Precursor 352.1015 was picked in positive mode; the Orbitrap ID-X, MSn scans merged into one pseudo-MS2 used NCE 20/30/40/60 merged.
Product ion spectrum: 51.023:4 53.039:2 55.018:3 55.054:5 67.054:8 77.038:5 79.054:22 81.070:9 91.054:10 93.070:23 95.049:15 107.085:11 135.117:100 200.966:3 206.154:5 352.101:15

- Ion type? [M+H]+
- What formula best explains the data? C16H22BrN3O
- Assigned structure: O=C(CCn1cc(Br)cn1)NC12CC3CC(CC(C3)C1)C2
